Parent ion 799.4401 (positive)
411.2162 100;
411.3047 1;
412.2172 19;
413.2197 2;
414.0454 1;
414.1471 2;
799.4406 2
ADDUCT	[2M+Na]+
FORMULA	C24H28N4O
FRAGMENTS	411.2162 C24H28N4NaO+
INSTRUMENT	Bruker timsTOF Pro 2
COLLISION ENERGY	stepped 20/40/60 eV
